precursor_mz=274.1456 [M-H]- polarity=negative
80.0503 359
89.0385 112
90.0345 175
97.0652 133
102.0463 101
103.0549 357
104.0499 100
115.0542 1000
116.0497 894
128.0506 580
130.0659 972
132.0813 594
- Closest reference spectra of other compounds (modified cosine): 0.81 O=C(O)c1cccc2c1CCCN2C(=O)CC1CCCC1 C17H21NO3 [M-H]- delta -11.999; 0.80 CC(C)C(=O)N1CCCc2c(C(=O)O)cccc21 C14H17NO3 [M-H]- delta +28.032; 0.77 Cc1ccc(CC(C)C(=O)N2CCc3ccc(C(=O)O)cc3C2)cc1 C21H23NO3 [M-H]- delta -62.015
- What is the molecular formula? C16H21NO3
- Annotated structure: N1(C(=O)CC(C)(C)C)CCCc2c(C(=O)O)cccc21
- Instrument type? Bruker timsTOF Pro 2
- Energy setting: 60 eV
- CCS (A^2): 173.0
